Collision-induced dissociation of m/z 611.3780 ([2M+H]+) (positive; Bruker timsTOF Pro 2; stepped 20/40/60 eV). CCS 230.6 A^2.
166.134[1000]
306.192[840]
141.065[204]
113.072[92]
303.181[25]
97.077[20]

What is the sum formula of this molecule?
C15H23N5O2
Give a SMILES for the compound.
c1c(C)n[nH]c1C1CCCN(C(=O)CN2CCCNC2=O)C1
